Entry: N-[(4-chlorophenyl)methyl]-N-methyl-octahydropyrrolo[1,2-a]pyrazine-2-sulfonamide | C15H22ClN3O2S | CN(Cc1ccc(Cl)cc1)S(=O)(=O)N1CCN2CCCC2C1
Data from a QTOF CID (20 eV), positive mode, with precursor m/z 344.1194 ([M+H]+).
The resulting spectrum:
[344.120 = 32, 251.131 = 5, 218.097 = 5, 189.070 = 100, 125.108 = 10, 125.016 = 11, 123.092 = 6]
